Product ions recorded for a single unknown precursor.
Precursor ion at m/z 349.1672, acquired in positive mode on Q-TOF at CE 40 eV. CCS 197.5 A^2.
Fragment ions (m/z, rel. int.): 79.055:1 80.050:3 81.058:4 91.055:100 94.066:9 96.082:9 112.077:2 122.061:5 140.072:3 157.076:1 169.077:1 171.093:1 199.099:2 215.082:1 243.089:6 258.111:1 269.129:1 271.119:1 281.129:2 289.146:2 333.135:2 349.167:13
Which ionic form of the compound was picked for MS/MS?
[M+H]+
Best-fit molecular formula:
C20H20N4O2
Enter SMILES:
C(=Cc1ncc(C(=O)O)c(C(C)C)n1)c1cnn(Cc2ccccc2)c1
